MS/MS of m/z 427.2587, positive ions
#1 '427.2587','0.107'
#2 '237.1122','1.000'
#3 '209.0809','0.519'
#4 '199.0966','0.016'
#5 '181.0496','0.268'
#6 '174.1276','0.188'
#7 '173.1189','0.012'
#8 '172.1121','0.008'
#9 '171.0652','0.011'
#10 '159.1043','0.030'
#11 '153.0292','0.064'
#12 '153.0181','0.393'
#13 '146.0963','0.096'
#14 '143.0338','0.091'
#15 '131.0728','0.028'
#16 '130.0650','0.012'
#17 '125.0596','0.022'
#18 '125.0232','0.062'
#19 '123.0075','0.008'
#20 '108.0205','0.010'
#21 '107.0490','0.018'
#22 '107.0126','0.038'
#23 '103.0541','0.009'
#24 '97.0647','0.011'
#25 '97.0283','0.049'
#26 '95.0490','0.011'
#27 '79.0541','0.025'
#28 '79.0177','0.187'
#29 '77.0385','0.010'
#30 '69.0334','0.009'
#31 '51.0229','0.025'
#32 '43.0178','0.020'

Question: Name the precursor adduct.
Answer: [M+H]+
Question: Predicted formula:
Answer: C25H34N2O4
Question: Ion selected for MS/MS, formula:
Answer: C25H35N2O4+
Question: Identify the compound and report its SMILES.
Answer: CCOc1cc(C(=O)NCCc2ccc3c(c2)CCCN3C)cc(OCC)c1OCC
Question: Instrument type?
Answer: Orbitrap ID-X, MSn scans merged into one pseudo-MS2
Question: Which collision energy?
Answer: stepped or merged NCE 20/30/40/60
